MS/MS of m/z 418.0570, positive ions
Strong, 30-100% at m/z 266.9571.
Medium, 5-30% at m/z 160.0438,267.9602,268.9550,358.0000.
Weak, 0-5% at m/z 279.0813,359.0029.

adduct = [M+H]+
formula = C19H17BrFN3O2
fragments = 358.0000 C16H10BrFN3O+; 266.9571 C10H5BrFN2O+; 160.0438 C9H5FN2+
smiles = CCCOc1ccccc1NC(=O)c1nn(-c2ccccc2F)cc1Br
instrument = Bruker timsTOF Pro 2
collision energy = 40 eV
ccs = 202.8
